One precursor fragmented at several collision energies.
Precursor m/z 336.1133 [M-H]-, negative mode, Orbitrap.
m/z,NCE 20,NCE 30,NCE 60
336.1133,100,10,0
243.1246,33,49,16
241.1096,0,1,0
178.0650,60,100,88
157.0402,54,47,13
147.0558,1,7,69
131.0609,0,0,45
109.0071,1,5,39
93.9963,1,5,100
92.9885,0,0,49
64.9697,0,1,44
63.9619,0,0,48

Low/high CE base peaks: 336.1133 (C14H18N5O3S-) / 93.9963 (CH4NO2S-).
Question: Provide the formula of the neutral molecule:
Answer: C14H19N5O3S
Question: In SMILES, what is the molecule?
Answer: CNS(=O)(=O)N1CCN(C(=O)Cc2c[nH]c3ncccc23)CC1
